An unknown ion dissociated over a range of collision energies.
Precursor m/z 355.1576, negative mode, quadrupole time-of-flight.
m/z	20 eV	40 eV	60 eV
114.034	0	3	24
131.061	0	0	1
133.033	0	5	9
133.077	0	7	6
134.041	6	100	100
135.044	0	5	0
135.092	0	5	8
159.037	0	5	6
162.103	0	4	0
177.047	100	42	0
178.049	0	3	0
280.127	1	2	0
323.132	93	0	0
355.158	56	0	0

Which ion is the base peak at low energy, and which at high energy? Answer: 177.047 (C9H6FN2O-) and 134.041 (C8H5FN-), respectively.
{"adduct": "[M-H]-", "fragments": "323.132 C18H16FN4O-; 177.047 C9H6FN2O-; 134.041 C8H5FN-; 114.034 C8H4N-", "formula": "C19H21FN4O2", "smiles": "COC1CC(c2nc(C)c(C)[nH]2)N(C(=O)c2cc3c(F)cccc3[nH]2)C1"}
